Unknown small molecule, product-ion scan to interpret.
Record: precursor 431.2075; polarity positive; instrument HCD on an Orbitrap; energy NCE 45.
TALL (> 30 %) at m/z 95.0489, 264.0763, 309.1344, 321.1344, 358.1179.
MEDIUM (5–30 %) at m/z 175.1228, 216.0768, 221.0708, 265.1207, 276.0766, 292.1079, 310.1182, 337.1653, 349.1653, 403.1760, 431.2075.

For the [M+H]+ case the neutral comes to 431.2075 - 1.0073 = 430.2002 Da.
Q: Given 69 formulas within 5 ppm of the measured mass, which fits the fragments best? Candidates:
C15H24F2N10O3 +0.3 ppm, 98%
C25H26N4O3 -0.6 ppm, 100%
C22H30ClF3N2O +0.8 ppm, 95%
C20H27ClN8O +1.4 ppm, 100%
Rather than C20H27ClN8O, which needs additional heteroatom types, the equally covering C25H26N4O3 is selected (-0.6 ppm, RDBE 15).
Fragment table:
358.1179 C21H16N3O3+, loss of diethylamine (C4H11N)
321.1344 C18H17N4O2+, loss of C7H10O
309.1344 C17H17N4O2+, loss of C8H10O
264.0763 C15H10N3O2+, loss of C10H17NO
95.0489 C6H7O+, loss of C19H20N4O2
Possible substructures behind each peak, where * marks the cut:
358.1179 *c1nc2cc(C(=O)NCc3ccc(C)o3)ccc2c(=O)n1-c1ccccc1
264.0763 *NC(=O)c1ccc2c(=O)n(-c3ccccc3)c(*)nc2c1
95.0489 *Cc1ccc(C)o1
Name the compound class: Organoheterocyclic compounds > Diazanaphthalenes > Benzodiazines
Conclusion: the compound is CCN(CC)c1nc2cc(C(=O)NCc3ccc(C)o3)ccc2c(=O)n1-c1ccccc1, formula C25H26N4O3.
